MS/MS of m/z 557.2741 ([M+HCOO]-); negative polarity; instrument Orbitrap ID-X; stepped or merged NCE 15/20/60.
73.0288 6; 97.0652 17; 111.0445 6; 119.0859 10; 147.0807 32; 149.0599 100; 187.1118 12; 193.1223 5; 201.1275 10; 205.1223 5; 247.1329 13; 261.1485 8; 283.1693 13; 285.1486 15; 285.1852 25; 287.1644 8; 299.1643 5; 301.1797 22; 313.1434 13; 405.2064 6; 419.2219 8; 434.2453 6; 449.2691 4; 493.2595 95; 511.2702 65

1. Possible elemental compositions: C15H39ClF2N10O5 (-0.5 ppm), C30H40O7 (-2.9 ppm), C22H42ClFN4O6 (-3.5 ppm), C21H42ClF5N4S (+3.9 ppm); 101 CHNOPSFCl formulas within 5 ppm
2. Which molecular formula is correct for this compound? C30H40O7
3. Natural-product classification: Terpenoids; Triterpenoids; Lanostane, Tirucallane and Euphane triterpenoids
4. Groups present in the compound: carboxylic acid, ketone, alcohol, steroid-type tetracycle
5. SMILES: CC(=CC(=O)CC(C)C(=O)O)C1CC(=O)C2(C)C3=C(C(=O)CC12C)C1(C)CCC(=O)C(C)(C)C1CC3O
6. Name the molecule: Ganoderenic Acid D
7. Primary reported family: Ganodermataceae
